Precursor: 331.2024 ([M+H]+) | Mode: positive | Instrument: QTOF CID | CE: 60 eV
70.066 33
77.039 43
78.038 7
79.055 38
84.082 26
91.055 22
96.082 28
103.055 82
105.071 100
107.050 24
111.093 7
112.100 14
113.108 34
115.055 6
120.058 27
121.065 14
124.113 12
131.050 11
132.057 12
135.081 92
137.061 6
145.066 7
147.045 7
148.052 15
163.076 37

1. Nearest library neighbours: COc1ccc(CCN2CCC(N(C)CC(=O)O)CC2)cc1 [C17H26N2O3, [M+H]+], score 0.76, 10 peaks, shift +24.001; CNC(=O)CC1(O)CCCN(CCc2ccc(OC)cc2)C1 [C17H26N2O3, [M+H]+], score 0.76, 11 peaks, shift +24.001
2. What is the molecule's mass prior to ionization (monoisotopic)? 330.1943
3. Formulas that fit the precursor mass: C14H29F3N2OS (-0.4 ppm), C10H28FN6O3P (+2.0 ppm), C19H26N2O3 (+2.4 ppm), C14H27ClN6O (+5.0 ppm), C19H29ClF2 (+7.7 ppm); 26 CHNOPSFCl formulas within 10 ppm
4. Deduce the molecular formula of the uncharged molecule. C19H26N2O3
5. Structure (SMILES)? COc1ccc2c(c1)CC(C(=O)N1CCC(N3CCCC3)C1)CO2
6. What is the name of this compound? 1'-(6-methoxy-3,4-dihydro-2H-1-benzopyran-3-carbonyl)-1,3'-bipyrrolidine
